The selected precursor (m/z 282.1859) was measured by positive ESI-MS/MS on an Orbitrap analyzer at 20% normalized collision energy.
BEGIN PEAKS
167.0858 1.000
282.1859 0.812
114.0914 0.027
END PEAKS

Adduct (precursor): [M+H]+. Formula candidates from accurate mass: C11H25ClFN5 (+1.3 ppm), C16H24FNO2 (-1.7 ppm), C19H23NO (+2.3 ppm); 6 CHNOPSFCl formulas within 5 ppm. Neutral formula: C19H23NO. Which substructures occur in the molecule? tertiary amine; benzene ring; piperidine. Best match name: diphenylpyraline. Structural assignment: CN1CCC(OC(c2ccccc2)c2ccccc2)CC1.
